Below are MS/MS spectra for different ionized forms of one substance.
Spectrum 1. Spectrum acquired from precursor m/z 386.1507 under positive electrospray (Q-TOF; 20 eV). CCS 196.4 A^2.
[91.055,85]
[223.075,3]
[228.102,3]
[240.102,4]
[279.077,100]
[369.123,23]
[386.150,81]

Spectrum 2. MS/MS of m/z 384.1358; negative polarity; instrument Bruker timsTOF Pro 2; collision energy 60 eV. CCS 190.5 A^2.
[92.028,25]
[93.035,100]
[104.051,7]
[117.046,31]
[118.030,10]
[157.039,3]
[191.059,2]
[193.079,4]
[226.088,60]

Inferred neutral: 385.1434 from 386.1507 as [M+H]+; 385.1431 from 384.1358 as [M-H]-
Question: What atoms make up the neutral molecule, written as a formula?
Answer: C23H19N3O3
Question: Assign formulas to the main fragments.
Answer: from the [M+H]+ precursor, 369.123 C23H17N2O3+; 279.077 C16H11N2O3+; 240.102 C15H14NO2+; 228.102 C14H14NO2+; 91.055 C7H7+
Question: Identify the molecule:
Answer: N-benzyl-3-{[(2-cyanophenyl)carbamoyl]methoxy}benzamide
Question: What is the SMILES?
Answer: c1(NC(=O)COc2cccc(C(=O)NCc3ccccc3)c2)ccccc1C#N
